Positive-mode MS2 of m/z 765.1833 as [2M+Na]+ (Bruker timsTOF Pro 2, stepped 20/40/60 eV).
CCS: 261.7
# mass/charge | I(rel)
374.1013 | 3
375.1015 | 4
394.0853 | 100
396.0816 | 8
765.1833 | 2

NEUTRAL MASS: 371.0958
FORMULA: C17H22ClNO4S
